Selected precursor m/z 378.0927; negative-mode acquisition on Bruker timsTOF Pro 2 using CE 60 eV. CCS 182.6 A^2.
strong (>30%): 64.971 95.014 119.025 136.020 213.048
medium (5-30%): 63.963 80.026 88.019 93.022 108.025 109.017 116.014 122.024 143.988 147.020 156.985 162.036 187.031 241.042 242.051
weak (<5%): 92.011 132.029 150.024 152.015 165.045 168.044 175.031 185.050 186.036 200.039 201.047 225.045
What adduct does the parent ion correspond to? [M-H]-
What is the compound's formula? C17H18FN3O4S
SMILES: CCN(CC)S(=O)(=O)c1ccc(=O)n(Cc2nc3cc(F)ccc3o2)c1
